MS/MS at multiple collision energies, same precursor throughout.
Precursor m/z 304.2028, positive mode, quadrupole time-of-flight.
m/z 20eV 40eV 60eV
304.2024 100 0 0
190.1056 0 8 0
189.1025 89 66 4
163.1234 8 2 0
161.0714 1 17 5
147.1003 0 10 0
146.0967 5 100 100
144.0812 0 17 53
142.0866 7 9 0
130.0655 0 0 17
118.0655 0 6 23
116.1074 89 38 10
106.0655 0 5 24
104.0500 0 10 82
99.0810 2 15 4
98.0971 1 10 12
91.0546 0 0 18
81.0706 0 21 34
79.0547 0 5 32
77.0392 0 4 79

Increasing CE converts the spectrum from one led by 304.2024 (C17H26N3O2+) to one led by 146.0967 (C10H12N+).
Question: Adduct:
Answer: [M+H]+
Question: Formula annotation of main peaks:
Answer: 189.1025 C11H13N2O+; 161.0714 C9H9N2O+; 146.0967 C10H12N+; 144.0812 C10H10N+; 130.0655 C9H8N+; 118.0655 C8H8N+; 116.1074 C6H14NO+; 106.0655 C7H8N+
Question: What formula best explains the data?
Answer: C17H25N3O2
Question: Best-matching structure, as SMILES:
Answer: CC1CCN(C(=O)NC2CCN(c3ccccc3)C2)C1CO
